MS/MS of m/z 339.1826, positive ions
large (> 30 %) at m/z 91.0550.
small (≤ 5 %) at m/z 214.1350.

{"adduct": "[M+H]+", "formula": "C19H22N4O2", "precursor_ion": "C19H23N4O2+", "fragments": "91.0550 C7H7+", "name": "N-(1-benzyl-1H-pyrazol-4-yl)-2-(3,5-dimethyl-1,2-oxazol-4-yl)-2-methylpropanamide", "smiles": "Cc1noc(C)c1C(C)(C)C(=O)Nc1cnn(Cc2ccccc2)c1", "instrument": "Bruker timsTOF Pro 2", "collision_energy": "40 eV"}
